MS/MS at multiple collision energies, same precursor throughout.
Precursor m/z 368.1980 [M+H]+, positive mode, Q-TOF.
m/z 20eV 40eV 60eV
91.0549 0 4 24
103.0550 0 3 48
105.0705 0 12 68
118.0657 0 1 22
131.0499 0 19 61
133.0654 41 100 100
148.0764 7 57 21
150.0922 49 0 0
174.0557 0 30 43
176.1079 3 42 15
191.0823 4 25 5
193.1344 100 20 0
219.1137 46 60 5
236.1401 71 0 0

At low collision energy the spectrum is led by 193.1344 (C11H17N2O+); at high energy, 133.0654 (C9H9O+) takes over.
Annotated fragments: 236.1401 C12H18N3O2+; 219.1137 C12H15N2O2+; 193.1344 C11H17N2O+; 191.0823 C10H11N2O2+; 176.1079 C11H14NO+; 174.0557 C10H8NO2+; 150.0922 C9H12NO+; 148.0764 C9H10NO+. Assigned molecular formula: C21H25N3O3. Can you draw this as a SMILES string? C(=O)(c1cccc(CCNC(=O)NC2c3ccccc3CC2O)c1)N(C)C.
